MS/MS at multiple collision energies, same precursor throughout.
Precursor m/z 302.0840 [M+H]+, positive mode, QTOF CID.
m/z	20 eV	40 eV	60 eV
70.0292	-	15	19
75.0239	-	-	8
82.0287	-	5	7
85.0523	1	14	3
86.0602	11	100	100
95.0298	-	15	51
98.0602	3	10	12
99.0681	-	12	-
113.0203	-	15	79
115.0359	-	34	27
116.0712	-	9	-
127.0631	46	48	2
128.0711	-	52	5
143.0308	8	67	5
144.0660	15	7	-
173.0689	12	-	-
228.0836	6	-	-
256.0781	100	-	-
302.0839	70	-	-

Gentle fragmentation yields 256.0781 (C12H12F2NO3+) as the main ion, while stronger fragmentation makes 86.0602 (C4H8NO+) the main ion.
- Top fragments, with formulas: 256.0781 C12H12F2NO3+; 173.0689 C7H11NO4+; 144.0660 C6H10NO3+; 143.0308 C7H5F2O+; 128.0711 C6H10NO2+; 127.0631 C6H9NO2+; 115.0359 C6H5F2+; 113.0203 C6H3F2+
- What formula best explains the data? C13H13F2NO5
- Candidate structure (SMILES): O=C(O)C1CN(C(=O)COc2ccc(F)cc2F)CCO1
- Which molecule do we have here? 4-[2-(2,4-difluorophenoxy)acetyl]morpholine-2-carboxylic acid
